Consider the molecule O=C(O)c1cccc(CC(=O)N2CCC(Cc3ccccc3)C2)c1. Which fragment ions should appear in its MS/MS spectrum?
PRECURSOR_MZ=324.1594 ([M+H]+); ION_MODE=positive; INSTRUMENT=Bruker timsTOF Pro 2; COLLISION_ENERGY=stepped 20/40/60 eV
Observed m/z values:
119.050:90 162.130:29 193.098:49 306.150:100 324.162:47
